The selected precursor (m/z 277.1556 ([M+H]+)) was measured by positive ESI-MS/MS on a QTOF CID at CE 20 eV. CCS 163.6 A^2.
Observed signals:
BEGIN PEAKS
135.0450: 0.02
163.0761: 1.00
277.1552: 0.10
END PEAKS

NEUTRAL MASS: 276.1474
CANDIDATE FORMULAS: C12H21FN2O4 (-0.8 ppm), C15H20N2O3 (+3.4 ppm), C9H21N6O2P (+7.1 ppm), C12H24N2O3S (-8.8 ppm); 15 CHNOPSFCl formulas within 10 ppm
FORMULA: C15H20N2O3
FRAGMENTS: 163.0761 C10H11O2+
RDBE: 7
SMILES: O=C1NCCCC1NCc1cccc2c1OCCCO2
